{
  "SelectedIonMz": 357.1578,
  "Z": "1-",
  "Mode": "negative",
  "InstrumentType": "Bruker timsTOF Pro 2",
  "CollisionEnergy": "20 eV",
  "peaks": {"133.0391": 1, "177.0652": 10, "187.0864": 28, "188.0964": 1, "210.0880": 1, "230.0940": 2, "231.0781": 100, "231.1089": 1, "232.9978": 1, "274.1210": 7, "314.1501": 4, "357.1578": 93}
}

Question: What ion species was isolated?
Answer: [M-H]-
Question: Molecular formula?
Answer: C18H22N4O4
Question: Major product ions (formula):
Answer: 314.1501 C17H20N3O3-; 274.1210 C14H16N3O3-; 187.0864 C11H11N2O-; 177.0652 C9H9N2O2-
Question: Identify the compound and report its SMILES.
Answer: COc1ccc(Cn2cc(C(=O)N3CCOC(CC(N)=O)C3)cn2)cc1
Question: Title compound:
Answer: 2-(4-{1-[(4-methoxyphenyl)methyl]-1H-pyrazole-4-carbonyl}morpholin-2-yl)acetamide
